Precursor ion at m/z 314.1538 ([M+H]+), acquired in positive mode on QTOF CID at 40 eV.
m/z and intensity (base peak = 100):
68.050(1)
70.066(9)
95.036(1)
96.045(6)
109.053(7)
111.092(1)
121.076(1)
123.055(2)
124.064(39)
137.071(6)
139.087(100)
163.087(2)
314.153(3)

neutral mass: 313.1460
precursor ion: C14H24N3O3S+
formula: C14H23N3O3S
smiles: CCCS(=O)(=O)N1CCC(Oc2cccnc2N(C)C)C1
